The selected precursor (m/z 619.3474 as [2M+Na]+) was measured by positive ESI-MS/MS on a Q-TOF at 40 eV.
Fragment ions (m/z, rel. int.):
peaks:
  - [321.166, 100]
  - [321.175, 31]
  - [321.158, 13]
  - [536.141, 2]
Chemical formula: C17H22N4O
